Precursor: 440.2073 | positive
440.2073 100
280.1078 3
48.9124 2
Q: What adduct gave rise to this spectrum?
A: [M+H]+
Q: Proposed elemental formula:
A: C26H25N5O2
Q: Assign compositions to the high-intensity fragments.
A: 280.1078 C16H14N3O2+
Q: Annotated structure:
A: O=C(NCCc1c[nH]c2ccccc12)C1CCN(c2ncnc3c2oc2ccccc23)CC1
Q: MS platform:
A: Orbitrap ID-X
Q: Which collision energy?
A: NCE 20%
